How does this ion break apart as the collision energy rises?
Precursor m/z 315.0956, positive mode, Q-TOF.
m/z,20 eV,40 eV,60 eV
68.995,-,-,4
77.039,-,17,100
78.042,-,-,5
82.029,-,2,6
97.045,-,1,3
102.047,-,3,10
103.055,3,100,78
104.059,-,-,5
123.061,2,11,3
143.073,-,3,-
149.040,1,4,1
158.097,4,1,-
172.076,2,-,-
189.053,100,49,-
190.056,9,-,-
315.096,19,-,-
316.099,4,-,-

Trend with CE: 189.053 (C9H8F3O+) dominant early, 77.039 (C6H5+) dominant late.
adduct: [M+H]+
fragments: 189.053 C9H8F3O+, 103.055 C8H7+, 77.039 C6H5+
formula: C14H13F3N2O3
smiles: Cc1cc(C(=O)NCCc2ccc(OC(F)(F)F)cc2)on1
